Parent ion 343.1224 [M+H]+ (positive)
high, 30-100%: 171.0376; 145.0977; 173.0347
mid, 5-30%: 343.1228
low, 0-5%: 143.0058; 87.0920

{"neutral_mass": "342.1146", "formula": "C16H20ClFN2O3", "fragments": "171.0376 C9H9ClF+; 145.0977 C6H13N2O2+", "groups": "amide, alcohol, benzene ring, piperazine, aryl fluoride, aryl chloride", "smiles": "CC(C)(C(=O)N1CCN(C(=O)CO)CC1)c1ccc(Cl)cc1F", "instrument": "Bruker timsTOF Pro 2", "collision_energy": "20 eV", "ccs": "179.0"}
